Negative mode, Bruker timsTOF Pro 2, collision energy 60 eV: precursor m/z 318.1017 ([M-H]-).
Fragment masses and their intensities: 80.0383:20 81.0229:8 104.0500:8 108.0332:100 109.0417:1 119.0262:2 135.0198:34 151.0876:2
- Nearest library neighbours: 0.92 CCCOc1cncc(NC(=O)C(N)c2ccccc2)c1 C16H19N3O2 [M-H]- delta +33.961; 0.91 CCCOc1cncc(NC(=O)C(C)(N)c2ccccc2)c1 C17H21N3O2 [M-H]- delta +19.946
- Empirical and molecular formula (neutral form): C16H18ClN3O2
- Structure, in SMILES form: c1(C(N)C(=O)Nc2cncc(OCCC)c2)cccc(Cl)c1
